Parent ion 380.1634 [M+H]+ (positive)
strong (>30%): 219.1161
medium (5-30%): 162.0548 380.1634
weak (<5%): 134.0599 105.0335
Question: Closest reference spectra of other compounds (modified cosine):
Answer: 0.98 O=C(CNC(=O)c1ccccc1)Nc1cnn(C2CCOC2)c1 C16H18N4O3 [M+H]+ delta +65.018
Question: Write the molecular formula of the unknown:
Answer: C18H25N3O4S
Question: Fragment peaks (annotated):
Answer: 219.1161 C9H19N2O2S+; 162.0548 C9H8NO2+; 134.0599 C8H8NO+
Question: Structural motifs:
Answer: amide, sulfone, tertiary amine, benzene ring, piperazine
Question: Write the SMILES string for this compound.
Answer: O=C(NCC(=O)N1CCN(C2CCS(=O)(=O)CC2)CC1)c1ccccc1
Question: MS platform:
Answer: Orbitrap ID-X
Question: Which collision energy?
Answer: NCE 20%
